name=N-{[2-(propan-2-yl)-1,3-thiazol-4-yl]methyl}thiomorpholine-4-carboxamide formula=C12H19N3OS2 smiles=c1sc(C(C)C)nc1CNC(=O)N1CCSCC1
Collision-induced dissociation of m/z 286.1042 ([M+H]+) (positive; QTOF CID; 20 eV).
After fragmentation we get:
strong (>30%): 140.053 183.060
medium (5-30%): 104.054 286.105
weak (<5%): 130.033
CCS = 167.2
